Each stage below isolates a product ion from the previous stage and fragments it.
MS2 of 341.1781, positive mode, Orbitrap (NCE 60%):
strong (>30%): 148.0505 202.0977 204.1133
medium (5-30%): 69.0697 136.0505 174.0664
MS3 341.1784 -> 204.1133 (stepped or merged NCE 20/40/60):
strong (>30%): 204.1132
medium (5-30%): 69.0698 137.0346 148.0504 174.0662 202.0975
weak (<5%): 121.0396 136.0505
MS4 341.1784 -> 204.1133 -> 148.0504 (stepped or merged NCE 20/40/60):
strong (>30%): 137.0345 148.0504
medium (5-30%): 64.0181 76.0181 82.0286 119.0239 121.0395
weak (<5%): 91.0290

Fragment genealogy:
C16H23F2N4O2+ -(C5H9F2NO)-> C11H14N3O+ -(C4H8)-> C7H6N3O+
{"adduct": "[M+H]+", "formula": "C16H22F2N4O2", "smiles": "O=C(Nc1ccc(N2CCCCC2)nc1)N1CCOCC(F)(F)C1"}
